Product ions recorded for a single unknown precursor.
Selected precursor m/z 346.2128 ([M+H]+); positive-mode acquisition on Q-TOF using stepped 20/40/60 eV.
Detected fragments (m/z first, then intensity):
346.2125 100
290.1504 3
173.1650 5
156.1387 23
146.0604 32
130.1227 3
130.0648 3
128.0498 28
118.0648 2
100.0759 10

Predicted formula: C19H27N3O3
Tentative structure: CC(C)CN1CCOC(CNC(=O)C2CC(=O)Nc3ccccc32)C1
